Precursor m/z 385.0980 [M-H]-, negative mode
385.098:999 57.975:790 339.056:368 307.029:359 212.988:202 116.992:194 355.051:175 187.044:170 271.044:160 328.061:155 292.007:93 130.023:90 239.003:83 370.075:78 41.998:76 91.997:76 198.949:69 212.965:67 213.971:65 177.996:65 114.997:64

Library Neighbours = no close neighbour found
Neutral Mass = 386.1067
Candidate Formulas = C20H19ClF4O (-2.0 ppm), C10H18Cl2F2N10 (-2.1 ppm), C14H22F3N2O3PS (+3.1 ppm), C17H23ClN2O4S (-3.7 ppm); 85 CHNOPSFCl formulas within 5 ppm
Formula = C17H23ClN2O4S
Fragments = 355.051 C15H16ClN2O4S-, 339.056 C15H16ClN2O3S-, 239.003 C10H8ClN2OS-, 212.988 C8H6ClN2OS-, 57.975 CNS-
Smiles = CCOC(=O)C1CCN(C(=S)Nc2cc(OC)c(Cl)cc2OC)CC1
Instrument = Orbitrap ID-X
Collision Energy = NCE 30%
